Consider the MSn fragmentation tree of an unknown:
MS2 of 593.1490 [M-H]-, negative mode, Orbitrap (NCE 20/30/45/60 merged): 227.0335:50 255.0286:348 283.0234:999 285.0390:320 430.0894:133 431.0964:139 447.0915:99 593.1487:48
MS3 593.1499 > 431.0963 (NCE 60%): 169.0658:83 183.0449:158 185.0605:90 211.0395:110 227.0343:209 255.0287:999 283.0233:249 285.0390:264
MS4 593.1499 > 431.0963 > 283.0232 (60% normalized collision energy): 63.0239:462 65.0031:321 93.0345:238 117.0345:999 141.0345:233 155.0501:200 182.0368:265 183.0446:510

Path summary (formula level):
C27H29O15- -(C6H10O5)-> C21H19O10- -(C6H12O4)-> C15H7O6-
- Top-ranked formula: C27H30O15
- Can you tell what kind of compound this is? Flavonoid glycosides
- SMILES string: C1(O)C(C)OC(Oc2cc(O)c3c(=O)c(OC4OC(CO)C(O)C(O)C4O)c(-c4ccc(O)cc4)oc3c2)C(O)C1O
- Known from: Vicia faba, Arabidopsis thaliana, Sinocrassula indica and 8 more
